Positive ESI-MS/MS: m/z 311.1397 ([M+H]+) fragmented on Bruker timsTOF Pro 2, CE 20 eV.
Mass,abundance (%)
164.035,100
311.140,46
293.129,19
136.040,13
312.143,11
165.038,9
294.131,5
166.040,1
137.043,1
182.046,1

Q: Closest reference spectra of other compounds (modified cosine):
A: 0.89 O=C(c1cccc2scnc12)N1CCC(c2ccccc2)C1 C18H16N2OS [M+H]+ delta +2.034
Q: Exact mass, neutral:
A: 310.1317
Q: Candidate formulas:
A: C18H18N2O3 (+2.2 ppm), C8H16F2N8O3 (+3.5 ppm), C13H18F4N2O2 (+6.4 ppm), C14H24ClFO4 (-7.4 ppm), C11H23FN4OS2 (+8.7 ppm); 39 CHNOPSFCl formulas within 10 ppm
Q: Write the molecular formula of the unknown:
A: C18H18N2O3
Q: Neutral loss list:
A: H2O (water) to 293.129
Q: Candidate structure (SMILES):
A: O=C(Nc1ccc(C2CCC2)cc1)c1ccc2c(n1)OCCO2
